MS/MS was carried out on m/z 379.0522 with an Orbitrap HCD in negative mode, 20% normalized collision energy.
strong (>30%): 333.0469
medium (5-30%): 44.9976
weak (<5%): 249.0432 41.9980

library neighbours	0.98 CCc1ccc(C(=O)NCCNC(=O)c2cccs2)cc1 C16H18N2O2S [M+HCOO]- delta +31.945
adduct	[M+HCOO]-
formula	C16H15ClN2O2S
neutral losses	CH2O2 (formic acid from the adduct) to 333.0469
smiles	O=C(NCC1CC(=O)N(c2ccc(Cl)cc2)C1)c1cccs1
